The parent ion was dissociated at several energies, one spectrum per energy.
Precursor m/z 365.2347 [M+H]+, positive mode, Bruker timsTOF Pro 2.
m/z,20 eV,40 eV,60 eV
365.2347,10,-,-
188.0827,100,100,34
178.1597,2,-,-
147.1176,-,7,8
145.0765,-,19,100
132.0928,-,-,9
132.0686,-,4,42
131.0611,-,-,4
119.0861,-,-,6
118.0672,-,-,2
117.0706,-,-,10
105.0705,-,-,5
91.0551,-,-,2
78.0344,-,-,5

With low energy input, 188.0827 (C10H10N3O+) is the prominent product ion; with high energy input, 145.0765 (C9H9N2+) is.
Which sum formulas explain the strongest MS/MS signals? 188.0827 C10H10N3O+; 145.0765 C9H9N2+; 132.0686 C8H8N2+
Assigned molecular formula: C22H28N4O
Identify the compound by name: 1-[(4-tert-butylphenyl)methyl]-3-(2-{imidazo[1,2-a]pyridin-2-yl}ethyl)-1-methylurea
What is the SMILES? CN(Cc1ccc(C(C)(C)C)cc1)C(=O)NCCc1cn2ccccc2n1
